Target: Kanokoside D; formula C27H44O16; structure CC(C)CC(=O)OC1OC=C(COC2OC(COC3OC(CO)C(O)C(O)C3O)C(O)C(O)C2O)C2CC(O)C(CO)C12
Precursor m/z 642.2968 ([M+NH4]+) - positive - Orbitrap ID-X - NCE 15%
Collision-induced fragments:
163.0755|3%,
181.0862|100%,
199.0967|67%,
325.1263|11%,
343.1390|20%,
361.1495|10%,
426.2728|2%,
505.1911|4%
